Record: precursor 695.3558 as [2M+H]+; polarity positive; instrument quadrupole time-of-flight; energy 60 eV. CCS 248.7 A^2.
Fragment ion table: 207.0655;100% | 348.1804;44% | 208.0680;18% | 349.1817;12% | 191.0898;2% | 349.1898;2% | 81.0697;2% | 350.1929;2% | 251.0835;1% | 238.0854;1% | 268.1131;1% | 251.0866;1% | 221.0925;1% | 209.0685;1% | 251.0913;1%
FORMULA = C19H25NO5
GROUPS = carboxylic acid; amide; benzene ring; morpholine
SMILES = Cc1cc(C(=O)N2CCOC3CCCCC32)cc(C)c1OCC(=O)O
